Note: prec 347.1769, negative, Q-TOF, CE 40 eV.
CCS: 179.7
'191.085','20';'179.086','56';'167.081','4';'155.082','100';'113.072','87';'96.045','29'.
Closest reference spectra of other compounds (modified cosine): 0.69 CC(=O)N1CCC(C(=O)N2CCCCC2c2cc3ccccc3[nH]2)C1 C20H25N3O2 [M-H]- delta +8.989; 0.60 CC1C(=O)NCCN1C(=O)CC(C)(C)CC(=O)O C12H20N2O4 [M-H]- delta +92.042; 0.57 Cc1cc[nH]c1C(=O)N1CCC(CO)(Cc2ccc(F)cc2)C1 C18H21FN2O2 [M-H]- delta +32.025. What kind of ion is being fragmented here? [M-H]-. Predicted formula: C22H24N2O2. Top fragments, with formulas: 179.086 C14H11-, 155.082 C7H11N2O2-, 113.072 C5H9N2O-. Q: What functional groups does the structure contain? amide, lactam, benzene ring. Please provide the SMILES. O=C1CCC(NC(=O)CCCc2ccc3c(c2)-c2ccccc2C3)CN1.
